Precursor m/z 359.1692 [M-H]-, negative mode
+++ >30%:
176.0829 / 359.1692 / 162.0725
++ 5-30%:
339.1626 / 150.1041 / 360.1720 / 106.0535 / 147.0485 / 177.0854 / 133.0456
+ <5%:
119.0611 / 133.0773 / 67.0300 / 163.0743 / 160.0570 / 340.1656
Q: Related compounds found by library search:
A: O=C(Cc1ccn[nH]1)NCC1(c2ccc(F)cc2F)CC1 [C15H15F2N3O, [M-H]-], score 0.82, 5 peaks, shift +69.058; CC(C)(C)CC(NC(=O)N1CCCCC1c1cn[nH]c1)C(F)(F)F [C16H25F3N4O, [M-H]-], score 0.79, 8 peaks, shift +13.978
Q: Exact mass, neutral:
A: 360.1762
Q: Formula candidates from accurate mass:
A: C19H22F2N4O (+0.9 ppm), C22H21FN4 (+4.0 ppm), C13H25ClN8O2 (-6.7 ppm), C19H27F3OS (+8.3 ppm), C10H26ClFN8O3 (-9.9 ppm); 62 CHNOPSFCl formulas within 10 ppm
Q: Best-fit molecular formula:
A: C19H22F2N4O
Q: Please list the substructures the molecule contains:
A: urea; benzene ring; piperidine; pyrazole; aryl fluoride
Q: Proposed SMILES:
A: O=C(NCC1(c2ccc(F)cc2F)CC1)N1CCCCC1c1cn[nH]c1
Q: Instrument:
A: Bruker timsTOF Pro 2
Q: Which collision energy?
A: 20/40/60 eV combined
Q: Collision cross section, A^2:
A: 181.5
